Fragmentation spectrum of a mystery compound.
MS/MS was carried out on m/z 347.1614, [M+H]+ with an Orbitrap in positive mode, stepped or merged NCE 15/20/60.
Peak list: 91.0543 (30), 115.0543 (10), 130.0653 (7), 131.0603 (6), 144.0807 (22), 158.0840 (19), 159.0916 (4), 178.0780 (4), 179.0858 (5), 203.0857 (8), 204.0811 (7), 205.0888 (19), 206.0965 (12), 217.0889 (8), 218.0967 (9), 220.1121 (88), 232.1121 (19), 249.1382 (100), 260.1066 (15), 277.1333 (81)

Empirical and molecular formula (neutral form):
C19H18N6O
2D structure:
n1nncn1C(C(=O)NCCc1c[nH]c2ccccc12)c1ccccc1
Library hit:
EiM08-18158
